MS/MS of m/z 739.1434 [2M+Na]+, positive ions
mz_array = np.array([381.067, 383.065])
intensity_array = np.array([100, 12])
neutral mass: 358.0769
formula: C13H18N4O4S2
instrument: Bruker timsTOF Pro 2
collision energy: 20 eV
ccs: 246.9
